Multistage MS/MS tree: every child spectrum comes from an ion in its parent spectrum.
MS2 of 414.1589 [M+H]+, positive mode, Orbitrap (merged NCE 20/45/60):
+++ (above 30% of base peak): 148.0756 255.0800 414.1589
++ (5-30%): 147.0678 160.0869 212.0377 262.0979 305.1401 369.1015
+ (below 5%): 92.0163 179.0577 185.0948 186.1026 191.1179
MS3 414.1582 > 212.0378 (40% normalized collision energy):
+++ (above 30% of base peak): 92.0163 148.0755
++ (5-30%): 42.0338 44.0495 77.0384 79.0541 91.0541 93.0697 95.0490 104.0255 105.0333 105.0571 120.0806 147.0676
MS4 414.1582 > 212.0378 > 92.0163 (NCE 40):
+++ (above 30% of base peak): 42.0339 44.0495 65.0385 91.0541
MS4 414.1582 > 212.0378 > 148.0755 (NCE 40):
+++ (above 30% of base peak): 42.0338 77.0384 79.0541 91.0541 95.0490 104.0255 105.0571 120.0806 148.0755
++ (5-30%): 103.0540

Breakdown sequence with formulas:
C20H24N5O3S+ -(C11H14N4)-> C9H10NO3S+ -(C7H4O2)-> C2H6NOS+
C20H24N5O3S+ -(C11H14N4)-> C9H10NO3S+ -(O2S)-> C9H10NO+
FORMULA: C20H23N5O3S
SMILES: Cc1cc(-c2cccnc2)nn1CCNC(=O)c1ccc(S(=O)(=O)N(C)C)cc1
